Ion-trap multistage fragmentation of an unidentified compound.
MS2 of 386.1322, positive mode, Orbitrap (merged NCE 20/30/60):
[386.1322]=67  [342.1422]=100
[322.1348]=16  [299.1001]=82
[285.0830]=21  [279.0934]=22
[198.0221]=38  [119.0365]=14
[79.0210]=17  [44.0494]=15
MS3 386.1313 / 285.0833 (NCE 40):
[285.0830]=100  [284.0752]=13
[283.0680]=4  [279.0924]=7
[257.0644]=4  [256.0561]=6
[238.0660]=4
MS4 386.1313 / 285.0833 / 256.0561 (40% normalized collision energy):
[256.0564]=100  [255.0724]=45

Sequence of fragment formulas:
C20H18F2N3O3+, minus C4H7NO2 gives C16H11F2N2O+, minus CH3N gives C15H8F2NO+
Q: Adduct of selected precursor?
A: [M+H]+
Q: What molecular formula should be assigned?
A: C20H17F2N3O3
Q: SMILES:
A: O=C(O)c1cn(-c2ccc(F)cc2)c2cc(N3CCNCC3)c(F)cc2c1=O
Q: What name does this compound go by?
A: Sarafloxacin
